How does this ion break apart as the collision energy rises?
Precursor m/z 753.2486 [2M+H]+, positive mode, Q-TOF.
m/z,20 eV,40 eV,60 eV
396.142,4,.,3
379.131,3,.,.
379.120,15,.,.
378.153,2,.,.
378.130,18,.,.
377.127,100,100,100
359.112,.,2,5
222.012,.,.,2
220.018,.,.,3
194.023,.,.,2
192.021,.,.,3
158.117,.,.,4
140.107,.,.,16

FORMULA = C19H21ClN2O4
SMILES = O=C(O)CCC1CCCCN1C(=O)Cc1coc(-c2ccc(Cl)cc2)n1
